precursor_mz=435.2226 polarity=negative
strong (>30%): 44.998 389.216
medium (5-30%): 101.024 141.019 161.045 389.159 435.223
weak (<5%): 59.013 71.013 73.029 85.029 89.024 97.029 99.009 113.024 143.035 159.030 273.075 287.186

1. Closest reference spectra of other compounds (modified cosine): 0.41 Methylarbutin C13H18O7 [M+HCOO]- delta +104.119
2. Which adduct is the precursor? [M+HCOO]-
3. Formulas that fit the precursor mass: C13H27FN10O3 (-2.0 ppm), C19H34O8 (-2.5 ppm), C14H31N8O3P (-3.3 ppm), C23H34O3S (+3.9 ppm); 28 CHNOPSFCl formulas within 5 ppm
4. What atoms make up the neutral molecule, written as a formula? C19H34O8
5. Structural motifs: alcohol; glycoside
6. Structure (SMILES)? CC(O)C=CC1C(C)C(OC2OC(CO)C(O)C(O)C2O)C(O)CC1(C)C
7. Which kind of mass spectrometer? Orbitrap ID-X
8. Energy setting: 20% (normalized)
